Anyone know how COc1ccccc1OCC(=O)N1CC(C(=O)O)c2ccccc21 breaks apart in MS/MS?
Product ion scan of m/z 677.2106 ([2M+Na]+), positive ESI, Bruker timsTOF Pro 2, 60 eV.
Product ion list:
strong (>30%): 350.1006 [C18H17NNaO5+]
medium (5-30%): 141.0553 147.0651
weak (<5%): 207.0330
